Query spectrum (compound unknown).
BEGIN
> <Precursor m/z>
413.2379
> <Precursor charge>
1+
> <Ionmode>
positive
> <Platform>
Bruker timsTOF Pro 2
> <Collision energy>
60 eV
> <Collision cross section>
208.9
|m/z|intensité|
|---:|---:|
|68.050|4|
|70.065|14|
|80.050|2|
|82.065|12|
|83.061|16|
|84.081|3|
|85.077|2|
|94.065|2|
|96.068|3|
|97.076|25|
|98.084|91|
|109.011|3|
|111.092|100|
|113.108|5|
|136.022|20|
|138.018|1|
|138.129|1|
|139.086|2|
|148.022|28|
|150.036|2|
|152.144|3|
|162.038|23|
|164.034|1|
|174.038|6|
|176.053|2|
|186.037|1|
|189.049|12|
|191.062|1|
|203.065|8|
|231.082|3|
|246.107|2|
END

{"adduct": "[M+H]+", "formula": "C23H32N4OS", "smiles": "O=C(CN1CCN(Cc2nc3ccccc3s2)CC1)N1CCCC2CCCCC21"}
